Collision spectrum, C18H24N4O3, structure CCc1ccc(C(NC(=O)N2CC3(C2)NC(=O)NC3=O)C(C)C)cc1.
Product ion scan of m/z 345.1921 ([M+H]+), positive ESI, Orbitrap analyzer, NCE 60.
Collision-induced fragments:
55.054:5[C4H7+] 91.054:15[C7H7+] 105.069:4[C8H9+] 113.034:4[C4H5N2O2+] 117.070:5[C9H9+] 119.085:100[C9H11+] 133.101:5[C10H13+]
